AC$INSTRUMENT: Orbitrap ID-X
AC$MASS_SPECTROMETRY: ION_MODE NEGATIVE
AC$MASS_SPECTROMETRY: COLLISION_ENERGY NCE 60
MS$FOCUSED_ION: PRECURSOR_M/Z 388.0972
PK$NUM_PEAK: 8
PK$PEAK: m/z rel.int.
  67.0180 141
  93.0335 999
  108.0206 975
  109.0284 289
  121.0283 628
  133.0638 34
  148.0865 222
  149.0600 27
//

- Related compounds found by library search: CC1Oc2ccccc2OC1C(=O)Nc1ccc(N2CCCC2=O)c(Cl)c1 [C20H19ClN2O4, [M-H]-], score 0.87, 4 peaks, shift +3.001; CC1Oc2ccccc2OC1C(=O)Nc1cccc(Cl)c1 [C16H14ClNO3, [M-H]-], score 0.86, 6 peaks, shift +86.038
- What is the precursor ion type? [M-H]-
- State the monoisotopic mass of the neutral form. 389.1045
- What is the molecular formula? C18H19N3O5S
- Enter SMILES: CC1Oc2ccccc2OC1C(=O)Nc1ccc2c(c1)N(C)S(=O)(=O)N2C
